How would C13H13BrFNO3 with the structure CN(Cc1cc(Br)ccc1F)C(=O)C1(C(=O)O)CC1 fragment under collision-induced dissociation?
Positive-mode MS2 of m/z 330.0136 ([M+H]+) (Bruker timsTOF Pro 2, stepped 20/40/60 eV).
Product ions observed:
95.0138 3
107.0299 10 C7H4F+
108.0376 21 C7H5F+
113.0238 4 C5H5O3+
186.9558 100 C7H5BrF+
330.0134 3 C13H14BrFNO3+
CCS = 165.1
